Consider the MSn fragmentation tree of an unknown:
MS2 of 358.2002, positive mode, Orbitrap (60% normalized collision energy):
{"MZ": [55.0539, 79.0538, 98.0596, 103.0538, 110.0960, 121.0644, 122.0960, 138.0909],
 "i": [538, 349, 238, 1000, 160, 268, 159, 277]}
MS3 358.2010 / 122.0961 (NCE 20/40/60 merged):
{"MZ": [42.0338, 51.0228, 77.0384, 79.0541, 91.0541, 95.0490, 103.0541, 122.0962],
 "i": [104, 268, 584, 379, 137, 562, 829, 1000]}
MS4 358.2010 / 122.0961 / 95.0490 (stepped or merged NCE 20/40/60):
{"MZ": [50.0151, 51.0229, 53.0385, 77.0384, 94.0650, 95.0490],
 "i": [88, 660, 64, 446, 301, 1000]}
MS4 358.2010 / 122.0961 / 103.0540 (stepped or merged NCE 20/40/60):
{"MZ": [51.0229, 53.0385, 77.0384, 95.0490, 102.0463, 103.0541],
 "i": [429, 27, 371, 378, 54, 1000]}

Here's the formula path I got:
C21H28NO4+, minus C13H16O4 gives C8H12N+, minus H5N gives C8H7+
Which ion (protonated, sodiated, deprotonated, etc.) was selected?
[M]+
Top-ranked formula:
C21H28NO4+
What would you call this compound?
cimetropium
Propose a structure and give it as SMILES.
C[N+]1(CC2CC2)C2CC(OC(=O)C(CO)c3ccccc3)CC1C1OC12
